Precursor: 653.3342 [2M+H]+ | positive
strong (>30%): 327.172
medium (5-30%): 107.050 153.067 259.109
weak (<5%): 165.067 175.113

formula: C19H22N2O3
fragments: 327.172 C19H23N2O3+; 259.109 C14H15N2O3+; 153.067 C7H9N2O2+
groups: amide, benzene ring, pyridine
name: N-{[2-(cyclopentyloxy)phenyl]methyl}-1-methyl-2-oxo-1,2-dihydropyridine-4-carboxamide
smiles: Cn1ccc(C(=O)NCc2ccccc2OC2CCCC2)cc1=O
instrument: Bruker timsTOF Pro 2
collision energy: 40 eV
ccs: 250.1
